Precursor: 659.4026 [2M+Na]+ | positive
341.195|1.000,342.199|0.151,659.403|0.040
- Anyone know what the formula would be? C17H26N4O2
- Instrument: Bruker timsTOF Pro 2
- CE: stepped 20/40/60 eV
- Collision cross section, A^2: 267.7
